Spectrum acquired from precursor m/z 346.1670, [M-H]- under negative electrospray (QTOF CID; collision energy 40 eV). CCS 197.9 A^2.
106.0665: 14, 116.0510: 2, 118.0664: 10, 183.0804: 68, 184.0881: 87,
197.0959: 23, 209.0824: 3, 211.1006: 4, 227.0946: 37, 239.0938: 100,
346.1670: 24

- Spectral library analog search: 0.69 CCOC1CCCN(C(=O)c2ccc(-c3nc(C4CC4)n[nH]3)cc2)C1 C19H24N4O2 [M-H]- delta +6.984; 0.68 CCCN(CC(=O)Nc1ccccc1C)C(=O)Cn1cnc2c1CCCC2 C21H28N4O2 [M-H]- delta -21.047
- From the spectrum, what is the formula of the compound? C20H21N5O
- What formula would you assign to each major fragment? 239.0938 C13H11N4O-, 227.0946 C12H11N4O-, 211.1006 C12H11N4-, 209.0824 C12H9N4-, 184.0881 C11H10N3-, 118.0664 C8H8N-, 106.0665 C7H8N-
- Degree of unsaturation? 13
- functional_groups: amide; benzene ring; pyrrolidine
- Tentative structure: O=C(c1ccc(-c2nc(C3CC3)n[nH]2)cc1)N1CCCC1c1ccc[nH]1
